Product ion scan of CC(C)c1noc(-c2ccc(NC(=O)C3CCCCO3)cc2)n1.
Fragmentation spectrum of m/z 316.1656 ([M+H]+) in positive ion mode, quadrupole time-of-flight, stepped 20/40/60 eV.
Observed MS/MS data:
medium (5-30%): 92.050	85.066 | large (30-100%): 316.167	120.045	232.097
CCS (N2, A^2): 185.4
